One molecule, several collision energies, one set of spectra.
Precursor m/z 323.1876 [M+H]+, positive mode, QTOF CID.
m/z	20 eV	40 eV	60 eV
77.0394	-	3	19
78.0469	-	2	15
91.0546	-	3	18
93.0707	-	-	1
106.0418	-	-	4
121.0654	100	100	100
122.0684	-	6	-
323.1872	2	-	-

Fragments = 121.0654 C8H9O+, 91.0546 C7H7+, 78.0469 C6H6+, 77.0394 C6H5+
Formula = C19H22N4O
Smiles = C1CN(Cc2ccc(OC)cc2)CCN(c2cccc(C#N)n2)C1
